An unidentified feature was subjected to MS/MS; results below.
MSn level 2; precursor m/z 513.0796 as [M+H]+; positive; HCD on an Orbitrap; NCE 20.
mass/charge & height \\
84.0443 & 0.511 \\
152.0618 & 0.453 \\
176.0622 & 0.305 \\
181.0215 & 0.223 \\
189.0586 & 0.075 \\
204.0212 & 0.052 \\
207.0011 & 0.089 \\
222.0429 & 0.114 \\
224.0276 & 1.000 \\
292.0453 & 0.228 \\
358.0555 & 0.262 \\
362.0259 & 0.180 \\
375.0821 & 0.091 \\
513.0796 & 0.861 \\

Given [M+H]+, one obtains M = 513.0796 - 1.0073 = 512.0723 Da.
Taking C24H16Cl2F2N6O from the 325 candidates at 5 ppm (-1.5 ppm error, RDBE 18).
Diagnostic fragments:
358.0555 C18H11ClF2N3O+, loss of C6H6ClN3
181.0215 C10H7ClF+, loss of C14H10ClFN6O
176.0622 C9H7FN3+, loss of C15H10Cl2FN3O
152.0618 C7H7FN3+, loss of C17H10Cl2FN3O
84.0443 C4H6NO+, loss of C20H11Cl2F2N5
What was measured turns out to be CC1=C(C(=O)Nc2cc3cn[nH]c3cc2F)C(c2ccc(Cl)cc2F)N=C(c2ccnc(Cl)c2)N1, i.e. C24H16Cl2F2N6O.
